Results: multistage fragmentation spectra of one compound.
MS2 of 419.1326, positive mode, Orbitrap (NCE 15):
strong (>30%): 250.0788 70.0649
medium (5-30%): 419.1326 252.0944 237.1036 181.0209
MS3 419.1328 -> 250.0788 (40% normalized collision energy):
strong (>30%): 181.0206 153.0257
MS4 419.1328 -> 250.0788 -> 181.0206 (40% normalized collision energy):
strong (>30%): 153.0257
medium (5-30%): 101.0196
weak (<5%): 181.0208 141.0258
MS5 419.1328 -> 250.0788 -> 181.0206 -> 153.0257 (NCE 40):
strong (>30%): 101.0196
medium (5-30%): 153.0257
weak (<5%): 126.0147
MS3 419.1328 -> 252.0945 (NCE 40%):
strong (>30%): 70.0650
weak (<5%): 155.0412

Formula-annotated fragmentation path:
C20H18F3N4O3+ -(C8H8FNO2)-> C12H10F2N3O+ -(C4H7N)-> C8H3F2N2O+ -(CO)-> C7H3F2N2+
C20H18F3N4O3+ -(C8H6FNO2)-> C12H12F2N3O+
1. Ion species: [M+H]+
2. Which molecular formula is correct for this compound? C20H17F3N4O3
3. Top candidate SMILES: C(=O)(Nc1ccc(OC)c(F)c1)N1CCCC1c1nc(-c2ccc(F)cc2F)no1
